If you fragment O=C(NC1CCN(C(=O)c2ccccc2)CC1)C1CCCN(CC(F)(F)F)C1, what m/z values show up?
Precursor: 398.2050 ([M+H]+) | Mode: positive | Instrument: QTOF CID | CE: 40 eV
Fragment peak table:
- 30-100%: 105.034 [C7H5O+]; 166.084 [C7H11F3N+]
- 5-30%: 188.107 [C12H14NO+]; 77.039; 205.134 [C12H17N2O+]; 138.053 [C5H7F3N+]; 194.079 [C8H11F3NO+]
- 0-5%: 84.082 [C5H10N+]; 398.205 [C20H27F3N3O2+]; 126.053 [C4H7F3N+]
Ion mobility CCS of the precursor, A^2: 192.9
